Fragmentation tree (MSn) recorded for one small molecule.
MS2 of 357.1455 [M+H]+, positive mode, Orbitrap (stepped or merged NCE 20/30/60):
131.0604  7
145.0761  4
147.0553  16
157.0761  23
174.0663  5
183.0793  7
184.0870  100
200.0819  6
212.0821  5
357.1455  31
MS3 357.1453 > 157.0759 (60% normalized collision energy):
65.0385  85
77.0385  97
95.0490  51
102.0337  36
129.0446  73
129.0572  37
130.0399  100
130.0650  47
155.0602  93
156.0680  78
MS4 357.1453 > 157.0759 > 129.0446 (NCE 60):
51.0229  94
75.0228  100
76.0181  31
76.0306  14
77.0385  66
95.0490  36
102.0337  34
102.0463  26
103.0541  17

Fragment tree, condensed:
C20H17N6O+ -(C10H8N4O)-> C10H9N2+ -(C2H4)-> C8H5N2+
{"formula": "C20H16N6O", "smiles": "O=c1ccc(-c2ccncc2)nn1C1CN(c2cnc3ccccc3n2)C1"}
